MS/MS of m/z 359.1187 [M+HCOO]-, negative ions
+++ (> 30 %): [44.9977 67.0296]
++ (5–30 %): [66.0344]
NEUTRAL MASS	314.1201
FORMULA	C16H18N4OS
FRAGMENTS	67.0296 C3H3N2-, 66.0344 C4H4N-
SMILES	O=C(CC(c1ccsc1)n1cccc1)NCCn1cccn1
INSTRUMENT	Orbitrap ID-X
COLLISION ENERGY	60% (normalized)
